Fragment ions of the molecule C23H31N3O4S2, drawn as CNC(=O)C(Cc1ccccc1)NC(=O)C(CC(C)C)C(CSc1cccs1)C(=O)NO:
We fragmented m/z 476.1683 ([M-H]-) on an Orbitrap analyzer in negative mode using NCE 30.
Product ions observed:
**small, up to 5%** 199.109
**medium, 5 to 30%** 92.051 / 155.119 / 160.077 / 161.072 / 168.103 / 179.083 / 181.098 / 182.082 / 189.067 / 205.061 / 328.178 / 360.191
**large, over 30%** 114.968 / 166.087 / 327.170
